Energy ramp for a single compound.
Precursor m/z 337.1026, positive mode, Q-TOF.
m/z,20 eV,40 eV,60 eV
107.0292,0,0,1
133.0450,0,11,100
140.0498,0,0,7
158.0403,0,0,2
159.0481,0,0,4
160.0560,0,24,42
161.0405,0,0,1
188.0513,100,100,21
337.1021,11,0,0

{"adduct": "[M+H]+", "fragments": "188.0513 C11H7FNO+; 160.0560 C10H7FN+", "formula": "C16H17FN2O3S", "name": "3-[3-(ethanesulfonyl)azetidine-1-carbonyl]-4-(4-fluorophenyl)-1H-pyrrole", "smiles": "CCS(=O)(=O)C1CN(C(=O)c2c[nH]cc2-c2ccc(F)cc2)C1"}
